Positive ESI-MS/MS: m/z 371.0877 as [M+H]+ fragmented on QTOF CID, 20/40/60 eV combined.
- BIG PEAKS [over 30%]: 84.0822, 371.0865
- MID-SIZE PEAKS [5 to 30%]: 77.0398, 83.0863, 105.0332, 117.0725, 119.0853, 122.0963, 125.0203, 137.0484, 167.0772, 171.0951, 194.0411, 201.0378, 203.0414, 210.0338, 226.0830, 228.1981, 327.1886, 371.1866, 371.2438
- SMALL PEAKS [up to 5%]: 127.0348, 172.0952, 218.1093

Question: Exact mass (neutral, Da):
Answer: 370.0799
Question: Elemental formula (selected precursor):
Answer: C16H17F2N2O4S+
Question: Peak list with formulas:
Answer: 194.0411 C10H6F2NO+, 84.0822 C5H10N+
Question: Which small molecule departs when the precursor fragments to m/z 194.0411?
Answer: C6H11NO3S
Question: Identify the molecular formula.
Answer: C16H16F2N2O4S
Question: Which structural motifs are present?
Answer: amide, sulfonamide, benzene ring, piperidine, furan, aryl fluoride
Question: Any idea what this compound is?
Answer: N-(2,3-difluorophenyl)-5-(piperidine-1-sulfonyl)furan-2-carboxamide
Question: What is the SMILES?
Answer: O=C(Nc1cccc(F)c1F)c1ccc(S(=O)(=O)N2CCCCC2)o1
